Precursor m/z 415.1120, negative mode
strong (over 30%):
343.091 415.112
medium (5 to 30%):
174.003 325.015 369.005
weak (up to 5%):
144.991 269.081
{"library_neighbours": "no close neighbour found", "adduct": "[M-H]-", "formula": "C21H21FN2O4S", "precursor_ion": "C21H20FN2O4S-", "class": "Indoles and derivatives / Carbazoles", "smiles": "O=C(O)CCn1c2c(c3ccccc31)CC(NS(=O)(=O)c1ccc(F)cc1)CC2", "name": "Ramatroban", "instrument": "Orbitrap ID-X", "collision_energy": "20% (normalized)"}
